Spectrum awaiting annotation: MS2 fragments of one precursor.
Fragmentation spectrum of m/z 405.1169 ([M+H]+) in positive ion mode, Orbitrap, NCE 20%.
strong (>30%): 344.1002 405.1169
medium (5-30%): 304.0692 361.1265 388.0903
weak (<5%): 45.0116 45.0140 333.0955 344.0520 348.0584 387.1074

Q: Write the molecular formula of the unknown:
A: C19H15F3N4O3
Q: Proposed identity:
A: Tosufloxacin
Q: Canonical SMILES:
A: NC1CCN(c2nc3c(cc2F)c(=O)c(C(=O)O)cn3-c2ccc(F)cc2F)C1
